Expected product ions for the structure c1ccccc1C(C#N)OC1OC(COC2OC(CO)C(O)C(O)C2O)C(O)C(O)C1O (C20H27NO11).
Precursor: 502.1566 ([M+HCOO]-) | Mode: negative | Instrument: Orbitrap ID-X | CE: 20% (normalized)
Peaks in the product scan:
**s (over 30%)** 323.0961
**m (5 to 30%)** 89.0243	101.0243	119.0349	161.0453	179.0557	221.0657	456.1484
